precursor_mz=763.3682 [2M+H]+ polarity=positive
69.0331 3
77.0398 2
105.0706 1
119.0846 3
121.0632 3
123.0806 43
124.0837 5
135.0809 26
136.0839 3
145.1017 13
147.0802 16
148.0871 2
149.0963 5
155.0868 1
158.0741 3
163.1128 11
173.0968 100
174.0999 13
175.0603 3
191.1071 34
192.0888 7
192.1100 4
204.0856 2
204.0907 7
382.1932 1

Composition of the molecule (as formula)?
C20H23N5O3
SMILES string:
Cc1ccc(CNC(=O)c2nc3nc(C)cc(C)n3n2)c(OC2CCOC2)c1
Instrument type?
Bruker timsTOF Pro 2
Collision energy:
60 eV
Collision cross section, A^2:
268.5
